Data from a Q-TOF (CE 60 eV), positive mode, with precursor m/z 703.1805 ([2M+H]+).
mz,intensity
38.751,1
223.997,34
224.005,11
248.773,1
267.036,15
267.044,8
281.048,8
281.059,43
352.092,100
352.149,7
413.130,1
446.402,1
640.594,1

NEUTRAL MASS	351.0853
FORMULA	C16H15F2N3O2S
PRECURSOR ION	C32H31F4N6O4S2+
